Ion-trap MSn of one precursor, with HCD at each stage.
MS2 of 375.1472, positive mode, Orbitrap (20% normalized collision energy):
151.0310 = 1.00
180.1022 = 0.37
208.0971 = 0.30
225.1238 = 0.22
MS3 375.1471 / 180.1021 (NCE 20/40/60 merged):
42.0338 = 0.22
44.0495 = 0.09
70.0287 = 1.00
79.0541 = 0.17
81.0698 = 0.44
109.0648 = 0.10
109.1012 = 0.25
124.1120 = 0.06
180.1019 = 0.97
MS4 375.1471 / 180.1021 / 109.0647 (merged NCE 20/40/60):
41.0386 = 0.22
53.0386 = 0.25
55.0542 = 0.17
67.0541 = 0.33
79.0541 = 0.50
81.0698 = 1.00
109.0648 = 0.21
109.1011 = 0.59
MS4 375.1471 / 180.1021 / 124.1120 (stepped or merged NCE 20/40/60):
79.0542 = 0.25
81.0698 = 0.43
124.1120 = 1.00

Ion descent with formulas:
C20H24ClN2O3+, minus C10H10ClNO gives C10H14NO2+, minus C3H5NO gives C7H9O+
C20H24ClN2O3+, minus C10H10ClNO gives C10H14NO2+, minus C2O2 gives C8H14N+
Precursor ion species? [M+H]+. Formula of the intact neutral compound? C20H23ClN2O3. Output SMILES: C(=O)(NC1CCc2cc(Cl)ccc21)C(C)N1C(=O)C2CCCCC2C1=O.
